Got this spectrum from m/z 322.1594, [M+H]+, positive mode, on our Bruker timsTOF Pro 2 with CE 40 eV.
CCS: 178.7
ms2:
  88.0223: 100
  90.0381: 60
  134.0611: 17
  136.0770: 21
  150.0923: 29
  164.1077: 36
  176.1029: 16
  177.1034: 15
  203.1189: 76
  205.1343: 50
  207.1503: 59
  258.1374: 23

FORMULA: C16H23N3O2S
FRAGMENTS: 258.1374 C15H18N2O2+; 207.1503 C12H19N2O+; 205.1343 C12H17N2O+; 203.1189 C12H15N2O+; 164.1077 C10H14NO+; 150.0923 C9H12NO+; 90.0381 C3H8NS+; 88.0223 C3H6NS+
RDBE: 7
SMILES: CCOc1ccccc1N1CCN(C(=O)C2CSCN2)CC1
NAME: 1-(2-ethoxyphenyl)-4-(1,3-thiazolidine-4-carbonyl)piperazine
